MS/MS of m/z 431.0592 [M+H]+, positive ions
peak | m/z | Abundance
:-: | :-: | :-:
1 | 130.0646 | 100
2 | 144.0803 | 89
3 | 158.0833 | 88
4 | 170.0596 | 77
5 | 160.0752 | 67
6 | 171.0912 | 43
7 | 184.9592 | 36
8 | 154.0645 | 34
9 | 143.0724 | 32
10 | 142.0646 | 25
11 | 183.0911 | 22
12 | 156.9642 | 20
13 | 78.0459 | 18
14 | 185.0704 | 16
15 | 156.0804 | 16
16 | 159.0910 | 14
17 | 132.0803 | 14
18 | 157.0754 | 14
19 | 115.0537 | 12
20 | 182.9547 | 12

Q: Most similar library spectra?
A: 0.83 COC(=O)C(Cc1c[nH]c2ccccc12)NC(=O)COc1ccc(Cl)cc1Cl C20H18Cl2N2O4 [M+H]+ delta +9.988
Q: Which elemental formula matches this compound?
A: C20H19BrN2O4
Q: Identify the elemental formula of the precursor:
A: C20H20BrN2O4+
Q: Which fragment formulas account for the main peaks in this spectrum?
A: 184.9592 C7H6BrO+; 171.0912 C11H11N2+; 170.0596 C11H8NO+; 160.0752 C10H10NO+; 158.0833 C10H10N2+; 154.0645 C11H8N+; 144.0803 C10H10N+; 130.0646 C9H8N+
Q: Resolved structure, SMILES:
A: COC(=O)C(Cc1c[nH]c2ccccc12)NC(=O)COc1ccc(Br)cc1
Q: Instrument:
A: Orbitrap ID-X
Q: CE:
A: NCE 60%
